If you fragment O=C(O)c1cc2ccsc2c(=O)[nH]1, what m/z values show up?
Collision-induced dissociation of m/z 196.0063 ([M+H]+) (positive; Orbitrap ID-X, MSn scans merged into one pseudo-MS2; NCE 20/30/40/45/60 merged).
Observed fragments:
44.9793 [152]
51.0229 [41]
68.9792 [51]
86.0034 [64]
94.9949 [650]
122.0058 [170] "C6H4NS+"
122.9898 [218]
125.0104 [36]
140.0164 [28]
146.0068 [28]
150.0008 [594] "C7H4NOS+"
168.0114 [999] "C7H6NO2S+"
196.0060 [852] "C8H6NO3S+"
